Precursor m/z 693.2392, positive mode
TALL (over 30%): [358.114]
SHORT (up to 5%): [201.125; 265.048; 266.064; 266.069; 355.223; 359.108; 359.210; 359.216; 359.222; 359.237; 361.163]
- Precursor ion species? [2M+Na]+
- what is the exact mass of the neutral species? 335.1245
- Molecular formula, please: C17H16F3N3O
- Precursor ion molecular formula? C34H32F6N6NaO2+
- functional_groups: lactam, tertiary amine, benzene ring, pyridine, piperazine, trifluoromethyl
- Deduced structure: O=C1NCCN(Cc2ccccn2)C1c1ccccc1C(F)(F)F
- Instrument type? Bruker timsTOF Pro 2
- Which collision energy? 40 eV
- Collision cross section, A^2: 254.0
